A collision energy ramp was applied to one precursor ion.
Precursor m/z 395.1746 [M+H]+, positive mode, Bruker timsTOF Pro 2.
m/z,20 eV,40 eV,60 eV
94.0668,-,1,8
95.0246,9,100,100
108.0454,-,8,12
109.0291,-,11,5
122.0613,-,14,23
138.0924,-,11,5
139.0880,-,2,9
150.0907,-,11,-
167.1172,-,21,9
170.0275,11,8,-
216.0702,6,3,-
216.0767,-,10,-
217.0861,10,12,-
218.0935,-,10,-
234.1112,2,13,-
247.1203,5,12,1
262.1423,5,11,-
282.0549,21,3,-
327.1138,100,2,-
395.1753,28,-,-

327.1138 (C13H19N4O4S+) dominates at low energy and 95.0246 (C4H3N2O+) at high energy.
Question: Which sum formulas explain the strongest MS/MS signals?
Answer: 327.1138 C13H19N4O4S+, 282.0549 C11H12N3O4S+, 247.1203 C12H15N4O2+, 218.0935 C11H12N3O2+, 170.0275 C7H8NO2S+, 167.1172 C9H15N2O+, 150.0907 C9H12NO+, 138.0924 C8H12NO+
Question: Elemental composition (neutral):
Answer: C18H26N4O4S
Question: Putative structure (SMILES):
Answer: C1CCC(n2nccc2C(=O)N2CC3(C2)C(C(=O)N(C)C)CCS3(=O)=O)C1
